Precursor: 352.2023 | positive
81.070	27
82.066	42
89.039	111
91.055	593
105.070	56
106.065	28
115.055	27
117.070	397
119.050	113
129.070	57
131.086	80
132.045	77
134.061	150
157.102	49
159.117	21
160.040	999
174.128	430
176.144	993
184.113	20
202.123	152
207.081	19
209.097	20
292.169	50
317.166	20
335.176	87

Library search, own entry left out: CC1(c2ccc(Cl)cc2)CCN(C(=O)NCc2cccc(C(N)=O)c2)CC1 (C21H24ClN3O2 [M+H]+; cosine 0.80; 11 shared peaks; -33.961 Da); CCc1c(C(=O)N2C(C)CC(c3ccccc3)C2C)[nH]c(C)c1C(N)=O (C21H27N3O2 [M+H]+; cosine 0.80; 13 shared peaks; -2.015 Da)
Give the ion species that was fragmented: [M+H]+
MolecularFormula: C21H25N3O2
Q: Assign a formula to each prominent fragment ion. 176.144 C12H18N+; 174.128 C12H16N+; 160.040 C9H6NO2+; 117.070 C9H9+; 91.055 C7H7+
Structure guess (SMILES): NC(=O)c1cccc(CNC(=O)N2CCCC(Cc3ccccc3)C2)c1
Which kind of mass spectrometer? Bruker timsTOF Pro 2
Collision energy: 40 eV
Collision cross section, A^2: 180.9
